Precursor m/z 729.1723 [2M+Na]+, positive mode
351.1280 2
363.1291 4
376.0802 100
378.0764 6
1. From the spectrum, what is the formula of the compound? C14H18F3NO4S
2. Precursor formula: C28H36F6N2NaO8S2+
3. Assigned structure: COCCS(=O)(=O)N1CC(O)CC1c1cccc(C(F)(F)F)c1
4. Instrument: Bruker timsTOF Pro 2
5. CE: 20/40/60 eV combined
6. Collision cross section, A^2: 246.4
